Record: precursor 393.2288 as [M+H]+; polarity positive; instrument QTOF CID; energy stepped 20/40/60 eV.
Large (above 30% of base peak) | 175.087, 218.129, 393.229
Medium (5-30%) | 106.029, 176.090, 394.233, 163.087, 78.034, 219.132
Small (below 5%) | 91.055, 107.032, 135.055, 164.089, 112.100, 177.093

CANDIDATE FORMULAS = C23H28N4O2 (+0.8 ppm), C20H37FO2S2 (-1.0 ppm), C18H28F4N4O (+4.1 ppm), C16H33FN6S2 (+5.9 ppm); 55 CHNOPSFCl formulas within 10 ppm
FORMULA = C23H28N4O2
PRECURSOR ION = C23H29N4O2+
FRAGMENTS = 218.129 C12H16N3O+, 175.087 C10H11N2O+, 163.087 C9H11N2O+, 106.029 C6H4NO+, 91.055 C7H7+, 78.034 C5H4N+
SMILES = c1ccccc1CN(C(=O)CN1CCCN(C(=O)c2ccncc2)CC1)C1CC1
NAME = N-benzyl-N-cyclopropyl-2-[4-(pyridine-4-carbonyl)-1,4-diazepan-1-yl]acetamide
